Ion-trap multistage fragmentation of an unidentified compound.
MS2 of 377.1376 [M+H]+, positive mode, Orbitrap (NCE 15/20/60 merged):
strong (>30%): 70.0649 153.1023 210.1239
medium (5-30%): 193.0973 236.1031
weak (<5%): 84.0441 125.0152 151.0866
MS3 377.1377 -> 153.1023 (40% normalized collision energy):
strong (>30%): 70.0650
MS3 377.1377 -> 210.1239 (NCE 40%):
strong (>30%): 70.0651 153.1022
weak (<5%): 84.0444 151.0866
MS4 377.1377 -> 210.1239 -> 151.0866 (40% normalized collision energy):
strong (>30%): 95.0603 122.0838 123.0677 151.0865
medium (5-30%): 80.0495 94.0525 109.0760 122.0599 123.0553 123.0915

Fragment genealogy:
C18H22ClN4O3+ -(C10H9ClN2O2)-> C8H13N2O+
C18H22ClN4O3+ -(C8H6ClNO)-> C10H16N3O2+ -(C2H5NO)-> C8H11N2O+
formula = C18H21ClN4O3
smiles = Cc1cc(C2CCCN2C(=O)CNC(=O)NCc2ccc(Cl)cc2)no1
